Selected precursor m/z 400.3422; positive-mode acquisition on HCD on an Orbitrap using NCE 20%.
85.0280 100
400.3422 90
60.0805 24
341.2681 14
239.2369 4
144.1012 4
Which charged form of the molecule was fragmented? [M]+. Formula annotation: C23H46NO4+. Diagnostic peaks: 85.0280 = acylcarnitine marker, 60.0805 = protonated trimethylamine. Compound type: Fatty Acyls / Fatty acid esters. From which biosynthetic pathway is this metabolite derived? Fatty acids > Fatty esters. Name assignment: L-Palmitoylcarnitine. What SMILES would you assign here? CCCCCCCCCCCCCCCC(=O)OC(CC(=O)O)C[N+](C)(C)C.
